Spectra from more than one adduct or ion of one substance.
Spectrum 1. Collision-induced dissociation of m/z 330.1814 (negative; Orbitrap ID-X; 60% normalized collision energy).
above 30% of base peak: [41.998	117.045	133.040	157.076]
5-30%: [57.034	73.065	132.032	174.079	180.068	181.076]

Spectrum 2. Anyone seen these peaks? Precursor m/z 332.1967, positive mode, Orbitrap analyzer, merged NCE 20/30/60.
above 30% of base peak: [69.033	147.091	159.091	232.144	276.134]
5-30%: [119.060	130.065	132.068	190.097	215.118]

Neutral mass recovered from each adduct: 331.1887 from 330.1814 as [M-H]-; 331.1894 from 332.1967 as [M+H]+.
FORMULA	C18H25N3O3
FRAGMENTS	from the [M-H]- precursor, 157.076 C10H9N2-, 133.040 C7H5N2O-, 117.045 C7H5N2-, 57.034 C3H5O-, 41.998 CNO-
SMILES	CC(C)(C)OC(=O)N1CC(Nc2ccccc2NC(=O)C2CC2)C1
